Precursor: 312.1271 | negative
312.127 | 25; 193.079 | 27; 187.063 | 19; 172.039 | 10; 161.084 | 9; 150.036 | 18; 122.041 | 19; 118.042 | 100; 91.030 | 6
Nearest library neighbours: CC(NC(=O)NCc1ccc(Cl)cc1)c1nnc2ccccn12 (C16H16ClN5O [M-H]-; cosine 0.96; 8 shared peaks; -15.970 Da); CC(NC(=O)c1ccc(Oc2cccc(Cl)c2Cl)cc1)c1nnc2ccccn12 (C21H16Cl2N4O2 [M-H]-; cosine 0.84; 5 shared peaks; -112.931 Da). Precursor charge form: [M-H]-. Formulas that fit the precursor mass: C16H16FN5O (+1.6 ppm), C9H24N5O3PS (+2.0 ppm), C19H15N5 (+5.2 ppm), C9H21FN5O4P (+9.1 ppm), C11H23NO9 (-9.3 ppm); 33 CHNOPSFCl formulas within 10 ppm. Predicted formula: C16H16FN5O. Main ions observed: 193.079 C10H10FN2O-, 122.041 C7H5FN-, 118.042 C6H4N3-. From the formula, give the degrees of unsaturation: 11. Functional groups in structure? urea, benzene ring, pyridine, aryl fluoride. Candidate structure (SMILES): CC(NC(=O)NCc1ccc(F)cc1)c1nnc2ccccn12. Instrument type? Bruker timsTOF Pro 2. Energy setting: stepped 20/40/60 eV. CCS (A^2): 173.3.
